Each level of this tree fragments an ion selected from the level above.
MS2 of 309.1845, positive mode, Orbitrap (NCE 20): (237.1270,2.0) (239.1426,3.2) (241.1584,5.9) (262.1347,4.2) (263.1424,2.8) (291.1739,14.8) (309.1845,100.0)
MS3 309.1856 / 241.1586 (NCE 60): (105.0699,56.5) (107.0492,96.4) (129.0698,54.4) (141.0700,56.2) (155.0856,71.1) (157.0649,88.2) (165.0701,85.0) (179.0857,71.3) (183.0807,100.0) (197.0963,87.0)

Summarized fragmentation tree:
C21H25O2+, minus C4H4O gives C17H21O+
Adduct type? [M+H]+. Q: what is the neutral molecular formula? C21H24O2. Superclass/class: Steroids and steroid derivatives / Estrane steroids. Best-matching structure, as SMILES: C1(O)(C#C)CCC2C3CCC4=CC(=O)CCC4=C3C=CC21CC. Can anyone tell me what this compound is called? Gestrinone.
